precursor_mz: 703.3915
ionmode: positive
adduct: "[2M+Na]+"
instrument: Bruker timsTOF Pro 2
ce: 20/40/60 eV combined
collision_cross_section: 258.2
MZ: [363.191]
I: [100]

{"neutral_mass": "340.2012", "formula": "C18H24N6O", "fragments": "363.191 C18H24N6NaO+"}
